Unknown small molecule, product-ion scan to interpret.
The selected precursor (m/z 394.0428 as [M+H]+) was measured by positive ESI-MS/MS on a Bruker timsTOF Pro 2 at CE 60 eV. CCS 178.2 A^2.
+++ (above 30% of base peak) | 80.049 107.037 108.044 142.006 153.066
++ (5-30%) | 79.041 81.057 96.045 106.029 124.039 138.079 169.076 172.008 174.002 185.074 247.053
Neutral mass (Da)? 393.0362. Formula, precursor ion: C14H15ClF2N3O4S+. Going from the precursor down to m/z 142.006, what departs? C8H10F2N2O3S. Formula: C14H14ClF2N3O4S. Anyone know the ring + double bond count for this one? 8. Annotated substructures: amide; aniline nitrogen; sulfonamide; benzene ring; aryl chloride. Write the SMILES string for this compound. CNC(=O)c1cc(S(=O)(=O)Nc2ccc(OC(F)F)c(Cl)c2)cn1C.
